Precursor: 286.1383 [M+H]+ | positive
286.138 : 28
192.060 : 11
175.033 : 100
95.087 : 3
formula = C16H19N3S
groups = secondary amine, pyridine, thiazole
smiles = c1ccc(-c2nc(CNC3CC4(CCC4)C3)cs2)nc1
instrument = Bruker timsTOF Pro 2
collision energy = 20 eV
